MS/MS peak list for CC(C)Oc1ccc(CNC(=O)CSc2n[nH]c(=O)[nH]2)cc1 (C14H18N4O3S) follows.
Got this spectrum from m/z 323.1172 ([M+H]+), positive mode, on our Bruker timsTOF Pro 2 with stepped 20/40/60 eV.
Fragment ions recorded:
(77.039, 7) [C6H5+];(107.050, 100) [C7H7O+];(149.096, 15) [C10H13O+]
